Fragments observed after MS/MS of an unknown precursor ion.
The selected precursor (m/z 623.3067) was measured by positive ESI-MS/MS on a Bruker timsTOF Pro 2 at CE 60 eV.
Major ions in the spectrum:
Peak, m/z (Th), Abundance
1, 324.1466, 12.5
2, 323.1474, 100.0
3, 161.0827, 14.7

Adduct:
[2M+Na]+
Annotated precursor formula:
C32H40N8NaO4+
Fragment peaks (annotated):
323.1474 C16H20N4NaO2+, 161.0827 C8H9N4+
Give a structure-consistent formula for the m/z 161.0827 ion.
C8H9N4+
Which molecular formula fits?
C16H20N4O2
double_bond_equivalents:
9
Elucidated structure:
COc1ccc(C)cc1CC(=O)Nc1nnc2n1CCCC2
